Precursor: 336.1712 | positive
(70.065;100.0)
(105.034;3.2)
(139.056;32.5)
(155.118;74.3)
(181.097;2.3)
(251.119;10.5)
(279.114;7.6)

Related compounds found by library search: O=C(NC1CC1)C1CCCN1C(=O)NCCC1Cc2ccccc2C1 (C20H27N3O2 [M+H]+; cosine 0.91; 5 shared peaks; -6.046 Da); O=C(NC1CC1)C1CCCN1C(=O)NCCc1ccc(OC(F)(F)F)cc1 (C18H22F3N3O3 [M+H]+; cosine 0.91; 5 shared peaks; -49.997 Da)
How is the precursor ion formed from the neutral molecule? [M+H]+
Elemental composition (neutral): C17H22FN3O3
Characteristic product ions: 70.065 = pyrrolinium (proline/pyrrolidine immonium)
Write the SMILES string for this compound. COc1ccc(CNC(=O)N2CCCC2C(=O)NC2CC2)cc1F
Which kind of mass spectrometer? Orbitrap ID-X
CE: merged NCE 15/20/60
